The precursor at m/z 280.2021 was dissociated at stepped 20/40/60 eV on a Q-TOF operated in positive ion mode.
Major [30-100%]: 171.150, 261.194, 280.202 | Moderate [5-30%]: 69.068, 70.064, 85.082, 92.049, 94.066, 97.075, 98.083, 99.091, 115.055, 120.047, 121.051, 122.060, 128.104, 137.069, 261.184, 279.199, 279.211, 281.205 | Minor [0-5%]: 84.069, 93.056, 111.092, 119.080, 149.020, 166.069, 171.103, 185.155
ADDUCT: [M+H]+
CANDIDATE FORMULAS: C15H25N3O2 (+0.5 ppm), C13H30NO3P (-5.4 ppm), C14H30ClNO2 (-6.0 ppm), C13H24F3N3 (+9.3 ppm); 8 CHNOPSFCl formulas within 10 ppm
FORMULA: C15H25N3O2
GROUPS: alcohol, tertiary amine, piperazine
NAME: 2-{4-[(5-cyclopropyl-1,3-oxazol-2-yl)methyl]piperazin-1-yl}butan-1-ol
SMILES: CCC(CO)N1CCN(Cc2ncc(C3CC3)o2)CC1
